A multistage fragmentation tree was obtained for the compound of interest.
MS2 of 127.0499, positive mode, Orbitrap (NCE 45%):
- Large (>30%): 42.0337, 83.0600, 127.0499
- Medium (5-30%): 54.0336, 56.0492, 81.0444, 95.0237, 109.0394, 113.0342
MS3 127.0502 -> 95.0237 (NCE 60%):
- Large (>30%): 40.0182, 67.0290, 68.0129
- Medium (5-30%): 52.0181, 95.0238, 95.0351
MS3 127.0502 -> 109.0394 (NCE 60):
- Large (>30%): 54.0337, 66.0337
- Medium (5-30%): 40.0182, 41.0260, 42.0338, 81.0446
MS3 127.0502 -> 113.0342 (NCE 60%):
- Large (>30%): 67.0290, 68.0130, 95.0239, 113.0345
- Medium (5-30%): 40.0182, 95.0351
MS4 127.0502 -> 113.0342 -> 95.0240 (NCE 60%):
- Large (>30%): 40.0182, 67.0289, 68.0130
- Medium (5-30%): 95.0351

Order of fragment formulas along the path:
C5H7N2O2+ -(CH4O)-> C4H3N2O+
C5H7N2O2+ -(H2O)-> C5H5N2O+
C5H7N2O2+ -(CH2)-> C4H5N2O2+ -(H2O)-> C4H3N2O+
1. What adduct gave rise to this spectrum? [M+H]+
2. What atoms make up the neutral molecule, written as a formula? C5H6N2O2
3. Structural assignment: Cn1cncc1C(=O)O
